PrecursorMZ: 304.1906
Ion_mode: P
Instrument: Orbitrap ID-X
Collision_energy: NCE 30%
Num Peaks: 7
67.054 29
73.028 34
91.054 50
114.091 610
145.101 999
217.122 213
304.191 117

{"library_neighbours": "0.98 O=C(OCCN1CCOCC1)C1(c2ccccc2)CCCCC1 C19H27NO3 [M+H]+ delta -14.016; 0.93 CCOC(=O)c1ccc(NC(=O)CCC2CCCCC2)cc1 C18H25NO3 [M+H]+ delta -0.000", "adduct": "[M+H]+", "candidate_formulas": "C16H27F2NS (+0.3 ppm), C18H25NO3 (-0.4 ppm), C11H25N7OS (-2.7 ppm), C11H22FN7O2 (+4.7 ppm); 9 CHNOPSFCl formulas within 5 ppm", "formula": "C18H25NO3", "smiles": "O=C(OCCN1CCOCC1)C1(c2ccccc2)CCCC1"}
